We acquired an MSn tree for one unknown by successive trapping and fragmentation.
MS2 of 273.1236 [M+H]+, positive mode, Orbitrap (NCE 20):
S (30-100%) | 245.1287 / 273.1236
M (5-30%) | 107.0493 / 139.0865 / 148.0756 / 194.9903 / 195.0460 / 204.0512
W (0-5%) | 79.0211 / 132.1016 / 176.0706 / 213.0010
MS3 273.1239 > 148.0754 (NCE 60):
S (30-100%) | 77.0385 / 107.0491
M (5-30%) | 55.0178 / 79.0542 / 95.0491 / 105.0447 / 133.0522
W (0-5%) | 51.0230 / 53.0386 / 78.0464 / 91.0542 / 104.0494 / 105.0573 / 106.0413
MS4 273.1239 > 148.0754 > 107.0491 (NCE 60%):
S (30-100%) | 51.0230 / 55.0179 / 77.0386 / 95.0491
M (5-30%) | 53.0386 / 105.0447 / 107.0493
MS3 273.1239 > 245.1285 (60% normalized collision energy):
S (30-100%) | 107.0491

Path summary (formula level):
C15H17N2O3+ -(C6H7NO2)-> C9H10NO+ -(C2H3N)-> C7H7O+
C15H17N2O3+ -(CO)-> C14H17N2O2+
1. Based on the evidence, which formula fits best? C15H16N2O3
2. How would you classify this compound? Carboxylic acids and derivatives / Amino acids, peptides, and analogues
3. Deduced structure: CN1C(=O)C2CCCN2C(=O)C1=Cc1ccc(O)cc1
4. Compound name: (3Z,8aS)-3-[(4-hydroxyphenyl)methylidene]-2-methyl-6,7,8,8a-tetrahydropyrrolo[1,2-a]pyrazine-1,4-dione
